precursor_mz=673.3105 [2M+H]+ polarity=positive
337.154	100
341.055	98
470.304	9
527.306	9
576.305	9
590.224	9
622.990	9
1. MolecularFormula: C17H24N2O3S
2. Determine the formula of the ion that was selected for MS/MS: C34H49N4O6S2+
3. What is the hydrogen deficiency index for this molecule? 7
4. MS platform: Bruker timsTOF Pro 2
5. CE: 20 eV
6. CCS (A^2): 248.5
